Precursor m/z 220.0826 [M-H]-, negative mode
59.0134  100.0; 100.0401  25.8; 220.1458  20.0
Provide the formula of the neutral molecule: C8H15NO6. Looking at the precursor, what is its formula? C8H14NO6-. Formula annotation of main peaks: 100.0401 C4H6NO2-; 59.0134 C2H3O2-. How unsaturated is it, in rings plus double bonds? 2. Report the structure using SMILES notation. CC(=O)NC1C(O)OC(CO)C(O)C1O. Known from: Homo sapiens, Escherichia coli, Caenorhabditis elegans. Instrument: Orbitrap ID-X. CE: 30% (normalized).
